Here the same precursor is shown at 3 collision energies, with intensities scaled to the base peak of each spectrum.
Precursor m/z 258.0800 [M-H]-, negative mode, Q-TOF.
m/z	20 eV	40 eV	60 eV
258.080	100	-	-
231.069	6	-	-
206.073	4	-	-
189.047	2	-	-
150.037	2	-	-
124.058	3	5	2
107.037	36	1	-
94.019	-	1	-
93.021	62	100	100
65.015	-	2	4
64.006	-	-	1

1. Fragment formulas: 107.037 C4H3N4-
2. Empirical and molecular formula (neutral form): C12H10FN5O
3. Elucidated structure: C(=O)(Cn1cnnc1C#N)Nc1ccc(C)c(F)c1
